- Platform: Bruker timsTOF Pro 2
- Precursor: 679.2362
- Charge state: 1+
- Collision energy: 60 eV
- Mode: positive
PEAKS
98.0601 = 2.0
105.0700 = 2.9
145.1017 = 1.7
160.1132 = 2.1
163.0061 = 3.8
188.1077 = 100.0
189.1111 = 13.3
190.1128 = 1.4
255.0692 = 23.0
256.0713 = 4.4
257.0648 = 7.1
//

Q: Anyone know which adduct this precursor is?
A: [2M+H]+
Q: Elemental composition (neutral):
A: C19H18ClN3O
Q: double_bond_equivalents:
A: 12
Q: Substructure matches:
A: lactam, aniline nitrogen, nitrile, benzene ring, aryl chloride
Q: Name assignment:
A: 4-chloro-2-[({4-[(2-oxopyrrolidin-1-yl)methyl]phenyl}methyl)amino]benzonitrile
Q: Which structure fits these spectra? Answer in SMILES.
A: N#Cc1ccc(Cl)cc1NCc1ccc(CN2CCCC2=O)cc1
